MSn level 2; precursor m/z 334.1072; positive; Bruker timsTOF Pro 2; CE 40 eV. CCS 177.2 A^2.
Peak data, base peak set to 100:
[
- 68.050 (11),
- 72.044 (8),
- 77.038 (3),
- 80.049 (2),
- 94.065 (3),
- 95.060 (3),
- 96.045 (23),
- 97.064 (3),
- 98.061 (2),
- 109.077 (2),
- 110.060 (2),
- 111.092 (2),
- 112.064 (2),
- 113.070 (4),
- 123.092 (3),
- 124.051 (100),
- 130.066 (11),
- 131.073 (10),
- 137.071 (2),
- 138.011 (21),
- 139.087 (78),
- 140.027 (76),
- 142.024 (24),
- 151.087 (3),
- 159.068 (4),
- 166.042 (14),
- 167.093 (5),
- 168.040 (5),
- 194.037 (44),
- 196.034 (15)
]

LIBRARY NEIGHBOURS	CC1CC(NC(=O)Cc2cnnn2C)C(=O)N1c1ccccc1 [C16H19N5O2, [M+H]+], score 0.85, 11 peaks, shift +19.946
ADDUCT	[M+H]+
CANDIDATE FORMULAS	C11H25FNO3PS2 (+0.5 ppm), C15H16ClN5O2 (+2.0 ppm), C13H15N7O2S (-2.6 ppm), C13H12FN7O3 (+4.1 ppm), C10H16FN7O3S (-6.0 ppm); 72 CHNOPSFCl formulas within 10 ppm
FORMULA	C15H16ClN5O2
PRECURSOR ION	C15H17ClN5O2+
FRAGMENTS	194.037 C10H9ClNO+; 166.042 C9H9ClN+; 140.027 C7H7ClN+; 138.011 C7H5ClN+; 130.066 C9H8N+; 124.051 C5H6N3O+; 96.045 C5H6NO+; 68.050 C4H6N+
SMILES	Cn1nncc1CC(=O)NC1CCN(c2ccccc2Cl)C1=O
